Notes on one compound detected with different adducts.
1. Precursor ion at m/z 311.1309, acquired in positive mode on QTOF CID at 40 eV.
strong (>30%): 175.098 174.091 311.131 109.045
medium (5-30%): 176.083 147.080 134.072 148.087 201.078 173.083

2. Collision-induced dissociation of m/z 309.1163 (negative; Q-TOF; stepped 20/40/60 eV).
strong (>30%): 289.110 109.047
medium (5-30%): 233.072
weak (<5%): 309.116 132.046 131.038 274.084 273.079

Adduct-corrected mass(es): 310.1236 from 311.1309 as [M+H]+, 310.1236 from 309.1163 as [M-H]-.
Formula: C17H15FN4O
Fragments: from the [M-H]- precursor, 289.110 C17H13N4O-, 132.046 C8H6NO-, 109.047 C7H6F-
Smiles: Cn1cnnc1-c1cccc(NC(=O)Cc2ccccc2F)c1
